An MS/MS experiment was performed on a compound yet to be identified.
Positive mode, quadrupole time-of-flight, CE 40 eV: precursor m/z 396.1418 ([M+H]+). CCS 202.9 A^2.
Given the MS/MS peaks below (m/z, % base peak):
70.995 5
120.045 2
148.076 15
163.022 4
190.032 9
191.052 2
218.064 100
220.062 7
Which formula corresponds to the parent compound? C18H25N3O3S2. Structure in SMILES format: CCOc1ccc(-c2nc(CN3CCC(NS(C)(=O)=O)CC3)cs2)cc1.
